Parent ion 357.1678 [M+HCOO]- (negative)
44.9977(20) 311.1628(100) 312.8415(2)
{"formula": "C16H20N6O", "precursor_ion": "C17H21N6O3-", "fragments": "311.1628 C16H19N6O-", "groups": "amide, piperidine, pyrazole, pyrimidine", "smiles": "O=C(Nc1cnn(-c2ncncc2N2CCCCC2)c1)C1CC1", "name": "N-{1-[5-(PIPERIDIN-1-YL)PYRIMIDIN-4-YL]-1H-PYRAZOL-4-YL}CYCLOPROPANECARBOXAMIDE", "instrument": "Orbitrap ID-X", "collision_energy": "NCE 15"}
